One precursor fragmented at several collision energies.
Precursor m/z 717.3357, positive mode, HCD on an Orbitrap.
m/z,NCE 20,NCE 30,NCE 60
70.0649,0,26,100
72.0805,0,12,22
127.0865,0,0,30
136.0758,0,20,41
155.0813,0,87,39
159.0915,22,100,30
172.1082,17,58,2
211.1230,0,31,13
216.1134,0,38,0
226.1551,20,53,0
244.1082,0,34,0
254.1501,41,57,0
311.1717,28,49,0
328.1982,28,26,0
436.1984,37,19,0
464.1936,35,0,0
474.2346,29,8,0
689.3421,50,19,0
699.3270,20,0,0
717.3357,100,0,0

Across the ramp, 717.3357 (C36H45N8O8+) is the base peak at the low end and 70.0649 (C4H8N+) at the high end.
Adduct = [M+H]+
Fragments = 699.3270 C36H43N8O7+; 689.3421 C35H45N8O7+; 159.0915 C10H11N2+; 136.0758 C8H10NO+; 72.0805 C4H10N+; 70.0649 C4H8N+
Formula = C36H44N8O8
Name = Cyclo(glycyltryptophylprolylglycylvalylglycyltyrosyl)
Smiles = N1C(=O)CNC(=O)C(Cc2ccc(O)cc2)NC(=O)CNC(=O)C(C(C)C)NC(=O)CNC(=O)C2CCCN2C(=O)C1Cc1c[nH]c2ccccc12
